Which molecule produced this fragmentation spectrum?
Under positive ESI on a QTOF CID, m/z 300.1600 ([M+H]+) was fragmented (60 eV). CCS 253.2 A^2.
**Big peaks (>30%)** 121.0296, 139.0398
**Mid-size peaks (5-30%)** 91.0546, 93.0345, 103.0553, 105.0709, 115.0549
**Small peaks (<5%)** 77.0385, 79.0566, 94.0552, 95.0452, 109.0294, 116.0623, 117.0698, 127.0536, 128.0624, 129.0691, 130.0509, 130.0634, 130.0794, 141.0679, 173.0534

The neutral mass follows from [M+H]+ as 300.1600 - 1.0073 = 299.1527 Da.
Only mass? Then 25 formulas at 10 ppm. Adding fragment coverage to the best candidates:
C11H21N7OS -0.4 ppm, 95%
C18H21NO3 +1.9 ppm, 96%
C12H22N5O2P +5.4 ppm, 95%
C11H18FN7O2 +7.1 ppm, 96%
C15H25NO3S -9.3 ppm, 89%
Parsimony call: C18H21NO3 (+1.9 ppm, RDBE 9) beats C11H18FN7O2, which covers the fragments equally but needs more heteroatom kinds.
Here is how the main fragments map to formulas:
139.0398 C7H7O3+, loss of C11H15N
121.0296 C7H5O2+, loss of C11H17NO
105.0709 C8H9+, loss of C10H13NO3
93.0345 C6H5O+, loss of C12H17NO2
91.0546 C7H7+, loss of C11H15NO3
This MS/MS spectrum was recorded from Cc1oc(C(=O)NC2(c3ccccc3)CC2(C)C)cc1CO, which has the formula C18H21NO3.
